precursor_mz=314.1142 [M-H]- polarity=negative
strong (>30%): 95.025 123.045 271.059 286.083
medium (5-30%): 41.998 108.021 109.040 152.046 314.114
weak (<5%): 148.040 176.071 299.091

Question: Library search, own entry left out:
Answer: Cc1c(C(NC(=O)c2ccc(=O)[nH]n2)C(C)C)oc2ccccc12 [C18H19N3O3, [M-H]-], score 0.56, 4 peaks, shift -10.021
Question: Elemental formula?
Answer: C16H17N3O4
Question: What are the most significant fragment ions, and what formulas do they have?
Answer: 286.083 C14H12N3O4-; 271.059 C13H9N3O4-; 152.046 C6H6N3O2-; 148.040 C8H6NO2-; 123.045 C7H7O2-; 109.040 C5H5N2O-; 95.025 C4H3N2O-; 41.998 CNO-
Question: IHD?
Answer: 10
Question: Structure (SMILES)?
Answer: COc1ccc2c(c1)C(NC(=O)c1cnc(OC)nc1)CCO2
Question: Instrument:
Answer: Orbitrap ID-X
Question: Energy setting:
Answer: NCE 30%
